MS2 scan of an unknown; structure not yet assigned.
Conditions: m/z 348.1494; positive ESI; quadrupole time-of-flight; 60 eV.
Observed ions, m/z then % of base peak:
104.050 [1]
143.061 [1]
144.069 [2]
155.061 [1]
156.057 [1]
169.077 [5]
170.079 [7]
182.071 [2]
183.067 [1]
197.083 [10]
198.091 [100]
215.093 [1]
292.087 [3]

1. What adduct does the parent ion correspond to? [M+H]+
2. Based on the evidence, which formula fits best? C16H21N5O2S
3. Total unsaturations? 9
4. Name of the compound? 2-(1-tert-butyl-1H-pyrazol-4-yl)-N,1-dimethyl-1H-1,3-benzodiazole-5-sulfonamide
5. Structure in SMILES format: S(=O)(=O)(NC)c1ccc2c(c1)nc(-c1cnn(C(C)(C)C)c1)n2C
